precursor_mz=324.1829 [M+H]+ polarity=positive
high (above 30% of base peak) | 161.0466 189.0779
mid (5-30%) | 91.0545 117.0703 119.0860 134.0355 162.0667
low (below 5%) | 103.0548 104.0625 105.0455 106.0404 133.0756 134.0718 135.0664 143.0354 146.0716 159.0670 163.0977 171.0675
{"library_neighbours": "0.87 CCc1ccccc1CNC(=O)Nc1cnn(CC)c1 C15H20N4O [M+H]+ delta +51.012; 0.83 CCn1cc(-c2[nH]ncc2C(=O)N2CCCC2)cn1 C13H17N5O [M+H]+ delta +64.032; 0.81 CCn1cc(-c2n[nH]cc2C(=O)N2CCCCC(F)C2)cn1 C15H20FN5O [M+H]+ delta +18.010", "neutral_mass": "323.1746", "formula": "C18H21N5O", "fragments": "189.0779 C9H9N4O+; 161.0466 C7H5N4O+; 134.0355 C6H4N3O+; 119.0860 C9H11+; 91.0545 C7H7+", "smiles": "N(CCc1cccc(C)c1)C(=O)c1c[nH]nc1-c1cnn(CC)c1", "instrument": "Bruker timsTOF Pro 2", "collision_energy": "40 eV", "ccs": "184.5"}
